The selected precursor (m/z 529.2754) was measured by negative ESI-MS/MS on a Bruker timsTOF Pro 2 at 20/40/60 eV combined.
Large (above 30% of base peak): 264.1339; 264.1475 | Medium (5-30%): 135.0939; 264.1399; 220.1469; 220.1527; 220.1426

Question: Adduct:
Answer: [2M-H]-
Question: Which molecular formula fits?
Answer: C13H19N3O3
Question: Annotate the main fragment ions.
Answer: 264.1339 C13H18N3O3-; 220.1469 C12H18N3O-; 135.0939 C8H11N2-
Question: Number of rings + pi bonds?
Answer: 6
Question: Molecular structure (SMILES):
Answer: c1ncn(C)c1C1C(C(=O)O)CCC(=O)N1CCC
